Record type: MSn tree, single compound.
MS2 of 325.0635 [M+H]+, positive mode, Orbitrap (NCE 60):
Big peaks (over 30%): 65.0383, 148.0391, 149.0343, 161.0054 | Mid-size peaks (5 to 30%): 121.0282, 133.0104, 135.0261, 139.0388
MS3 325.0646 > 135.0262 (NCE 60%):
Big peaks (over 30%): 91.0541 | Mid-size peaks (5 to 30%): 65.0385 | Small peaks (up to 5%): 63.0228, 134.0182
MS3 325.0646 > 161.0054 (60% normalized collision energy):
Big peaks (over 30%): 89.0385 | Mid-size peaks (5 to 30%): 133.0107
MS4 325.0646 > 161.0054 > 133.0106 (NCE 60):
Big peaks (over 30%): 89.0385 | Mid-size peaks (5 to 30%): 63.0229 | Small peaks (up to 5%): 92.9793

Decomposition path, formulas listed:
C17H13N2O3S+ -(C9H6N2O3)-> C8H7S+
C17H13N2O3S+ -(C8H8N2O2)-> C9H5OS+ -(CO)-> C8H5S+
FORMULA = C17H12N2O3S
SMILES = O=C(NN=Cc1ccc2c(c1)OCO2)c1csc2ccccc12
